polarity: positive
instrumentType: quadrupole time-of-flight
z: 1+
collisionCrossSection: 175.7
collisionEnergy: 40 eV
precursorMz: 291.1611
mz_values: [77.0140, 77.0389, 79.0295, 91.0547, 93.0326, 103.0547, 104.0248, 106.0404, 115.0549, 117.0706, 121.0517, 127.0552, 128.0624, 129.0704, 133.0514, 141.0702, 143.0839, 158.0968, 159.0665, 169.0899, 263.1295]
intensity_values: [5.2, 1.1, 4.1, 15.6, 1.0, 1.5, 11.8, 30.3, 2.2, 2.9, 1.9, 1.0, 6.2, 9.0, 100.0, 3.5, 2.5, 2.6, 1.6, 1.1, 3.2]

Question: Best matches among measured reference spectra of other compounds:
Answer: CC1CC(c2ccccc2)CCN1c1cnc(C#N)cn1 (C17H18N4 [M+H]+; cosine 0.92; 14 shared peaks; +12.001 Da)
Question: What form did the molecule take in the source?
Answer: [M+H]+
Question: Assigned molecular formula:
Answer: C18H18N4
Question: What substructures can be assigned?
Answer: nitrile, benzene ring, pyrrolidine
Question: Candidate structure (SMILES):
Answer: N#Cc1cncc(N2CC(c3ccccc3)C3(CCC3)C2)n1
